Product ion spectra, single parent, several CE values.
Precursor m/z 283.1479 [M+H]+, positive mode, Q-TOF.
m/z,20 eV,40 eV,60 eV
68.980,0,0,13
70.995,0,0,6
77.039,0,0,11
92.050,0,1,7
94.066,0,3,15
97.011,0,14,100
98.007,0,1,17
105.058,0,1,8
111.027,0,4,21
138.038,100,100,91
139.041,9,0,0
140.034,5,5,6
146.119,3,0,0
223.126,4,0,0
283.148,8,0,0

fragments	138.038 C7H8NS+, 98.007 C4H4NS+, 94.066 C6H8N+, 77.039 C6H5+
formula	C14H22N2O2S
smiles	COC(=O)C(NCc1nc2c(s1)CCC2)C(C)(C)C
